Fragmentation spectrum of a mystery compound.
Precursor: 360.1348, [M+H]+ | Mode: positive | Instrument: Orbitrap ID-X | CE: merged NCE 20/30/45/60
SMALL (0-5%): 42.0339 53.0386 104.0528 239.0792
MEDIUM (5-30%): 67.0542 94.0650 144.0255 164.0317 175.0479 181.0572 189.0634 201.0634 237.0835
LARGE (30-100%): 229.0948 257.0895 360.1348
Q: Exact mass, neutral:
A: 359.1279
Q: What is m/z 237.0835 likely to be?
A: C12H11F2N2O+
Q: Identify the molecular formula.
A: C16H20F3N3OS
Q: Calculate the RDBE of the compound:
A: 7
Q: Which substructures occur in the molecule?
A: amide; aniline nitrogen; thioether; pyridine; piperidine; trifluoromethyl
Q: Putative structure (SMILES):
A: c1ccnc(N2CCCC(C(=O)N3CCSCC3)C2)c1C(F)(F)F
Q: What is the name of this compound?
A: 4-{1-[3-(trifluoromethyl)pyridin-2-yl]piperidine-3-carbonyl}thiomorpholine
